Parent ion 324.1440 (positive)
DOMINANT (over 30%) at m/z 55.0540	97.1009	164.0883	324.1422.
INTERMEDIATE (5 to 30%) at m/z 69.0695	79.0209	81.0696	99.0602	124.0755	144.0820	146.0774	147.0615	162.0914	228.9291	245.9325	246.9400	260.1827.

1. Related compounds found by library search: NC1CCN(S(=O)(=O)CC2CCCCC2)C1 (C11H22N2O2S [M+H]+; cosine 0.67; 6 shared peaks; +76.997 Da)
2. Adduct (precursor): [M+H]+
3. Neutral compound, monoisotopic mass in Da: 323.1367
4. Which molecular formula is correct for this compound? C14H23F2NO3S
5. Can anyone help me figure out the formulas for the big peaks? 164.0883 C7H12F2NO+; 147.0615 C7H9F2O+; 146.0774 C7H10F2N+; 97.1009 C7H13+; 55.0540 C4H7+
6. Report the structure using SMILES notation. O=C(NS(=O)(=O)CC1CCCCC1)C1CCCC1C(F)F
7. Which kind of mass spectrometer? Orbitrap ID-X
8. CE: NCE 20%
